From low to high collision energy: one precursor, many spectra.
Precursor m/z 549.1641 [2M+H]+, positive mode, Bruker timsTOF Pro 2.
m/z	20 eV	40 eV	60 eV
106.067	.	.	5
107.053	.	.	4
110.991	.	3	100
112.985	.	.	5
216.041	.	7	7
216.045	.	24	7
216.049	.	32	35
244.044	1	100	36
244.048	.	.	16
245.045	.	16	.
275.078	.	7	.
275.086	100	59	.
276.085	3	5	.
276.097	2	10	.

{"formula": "C14H14N2O2S", "name": "N-{4-[(methylcarbamoyl)methyl]phenyl}thiophene-2-carboxamide", "smiles": "c1(CC(=O)NC)ccc(NC(=O)c2cccs2)cc1"}
